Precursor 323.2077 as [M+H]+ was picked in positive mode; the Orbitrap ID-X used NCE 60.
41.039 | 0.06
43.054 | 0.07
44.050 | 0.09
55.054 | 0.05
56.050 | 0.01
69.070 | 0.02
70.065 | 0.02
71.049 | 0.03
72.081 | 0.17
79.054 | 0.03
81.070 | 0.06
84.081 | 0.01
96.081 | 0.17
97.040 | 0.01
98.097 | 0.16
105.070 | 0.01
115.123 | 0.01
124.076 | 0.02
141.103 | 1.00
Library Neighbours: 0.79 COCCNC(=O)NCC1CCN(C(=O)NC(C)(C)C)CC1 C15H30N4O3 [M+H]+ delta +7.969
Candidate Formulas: C16H26N4O3 (-0.2 ppm), C9H26N10OS (-2.3 ppm), C10H27N8O2P (+3.0 ppm), C15H30O7 (+3.9 ppm); 9 CHNOPSFCl formulas within 5 ppm
Formula: C16H26N4O3
Smiles: Cc1noc(C)c1NC(=O)N1CCCC(CNC(=O)C(C)C)C1
